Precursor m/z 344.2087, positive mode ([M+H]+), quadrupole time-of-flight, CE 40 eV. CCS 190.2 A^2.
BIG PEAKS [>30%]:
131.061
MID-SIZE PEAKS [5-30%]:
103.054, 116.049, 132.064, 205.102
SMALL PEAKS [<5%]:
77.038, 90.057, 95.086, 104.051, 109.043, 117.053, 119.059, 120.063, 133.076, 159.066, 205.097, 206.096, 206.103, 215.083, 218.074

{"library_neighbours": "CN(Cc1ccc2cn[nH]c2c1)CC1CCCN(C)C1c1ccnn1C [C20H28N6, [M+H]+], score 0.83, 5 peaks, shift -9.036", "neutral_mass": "343.2008", "formula": "C18H25N5O2", "smiles": "CC(OC1CCCCCC1)C(=O)NCc1ccc(-c2nnn[nH]2)cc1"}
